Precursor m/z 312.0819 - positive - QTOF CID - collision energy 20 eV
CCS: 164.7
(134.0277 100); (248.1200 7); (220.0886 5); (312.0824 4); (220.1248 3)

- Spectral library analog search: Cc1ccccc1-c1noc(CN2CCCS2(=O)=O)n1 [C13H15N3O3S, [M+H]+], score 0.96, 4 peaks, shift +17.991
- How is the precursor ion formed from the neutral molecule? [M+H]+
- Which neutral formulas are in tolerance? C15H18ClNO2S (-0.2 ppm), C13H14FN3O3S (+2.0 ppm), C12H16ClF2NO4 (+3.3 ppm), C9H14FN3O8 (-6.0 ppm), C21H13NS (-7.2 ppm); 61 CHNOPSFCl formulas within 10 ppm
- State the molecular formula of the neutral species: C13H14FN3O3S
- Write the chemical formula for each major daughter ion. 248.1200 C13H15FN3O+; 220.0886 C11H11FN3O+; 134.0277 C4H8NO2S+
- Structure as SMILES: Cc1ccc(-c2noc(CN3CCCS3(=O)=O)n2)c(F)c1
